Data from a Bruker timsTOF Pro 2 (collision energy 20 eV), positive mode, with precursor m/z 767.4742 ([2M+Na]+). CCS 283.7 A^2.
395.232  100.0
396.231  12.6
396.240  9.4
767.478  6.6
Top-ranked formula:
C22H32N2O3
